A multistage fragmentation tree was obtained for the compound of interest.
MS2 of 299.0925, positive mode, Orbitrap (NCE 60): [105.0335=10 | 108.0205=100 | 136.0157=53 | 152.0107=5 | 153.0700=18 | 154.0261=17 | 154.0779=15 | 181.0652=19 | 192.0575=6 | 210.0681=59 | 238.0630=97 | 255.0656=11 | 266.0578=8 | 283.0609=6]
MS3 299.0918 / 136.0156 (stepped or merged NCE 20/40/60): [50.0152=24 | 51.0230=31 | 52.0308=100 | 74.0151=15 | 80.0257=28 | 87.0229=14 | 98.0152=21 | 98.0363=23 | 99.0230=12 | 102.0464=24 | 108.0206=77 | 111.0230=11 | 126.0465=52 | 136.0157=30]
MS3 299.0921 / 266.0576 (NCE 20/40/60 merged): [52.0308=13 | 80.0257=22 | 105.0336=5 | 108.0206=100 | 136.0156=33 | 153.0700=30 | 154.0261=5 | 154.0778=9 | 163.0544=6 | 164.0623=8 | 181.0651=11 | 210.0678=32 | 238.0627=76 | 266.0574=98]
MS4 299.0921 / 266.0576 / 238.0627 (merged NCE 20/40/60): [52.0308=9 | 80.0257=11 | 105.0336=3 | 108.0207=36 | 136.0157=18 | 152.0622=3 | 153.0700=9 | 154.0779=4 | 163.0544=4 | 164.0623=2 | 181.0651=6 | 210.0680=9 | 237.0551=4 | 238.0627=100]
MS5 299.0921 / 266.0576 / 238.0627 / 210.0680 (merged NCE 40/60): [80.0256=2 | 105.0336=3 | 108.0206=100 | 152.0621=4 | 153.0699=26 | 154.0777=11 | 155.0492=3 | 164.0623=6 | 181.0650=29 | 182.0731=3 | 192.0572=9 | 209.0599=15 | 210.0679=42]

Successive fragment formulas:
C17H15O5+, minus CH5O gives C16H10O4+, minus CO gives C15H10O3+, minus CO gives C14H10O2+
adduct: [M+H]+
formula: C17H14O5
smiles: COc1cc2oc(-c3ccccc3)cc(=O)c2c(O)c1OC
name: Mosloflavone
reported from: Muntingia calabura, Mosla soochowensis, Mosla soochouensis, Mosla scabra and others
